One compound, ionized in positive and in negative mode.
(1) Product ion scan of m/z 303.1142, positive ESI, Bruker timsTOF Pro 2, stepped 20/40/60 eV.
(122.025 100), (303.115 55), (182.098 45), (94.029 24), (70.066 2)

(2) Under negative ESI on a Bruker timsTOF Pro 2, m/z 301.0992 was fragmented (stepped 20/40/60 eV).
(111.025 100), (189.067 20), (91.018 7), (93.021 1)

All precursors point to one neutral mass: 302.1069 from 303.1142 as [M+H]+, 302.1065 from 301.0992 as [M-H]-.
{"formula": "C16H15FN2O3", "fragments": "from the [M+H]+ precursor, 182.098 C10H13FNO+", "smiles": "O=C(c1cccnc1O)N1CCC(Oc2cccc(F)c2)C1"}
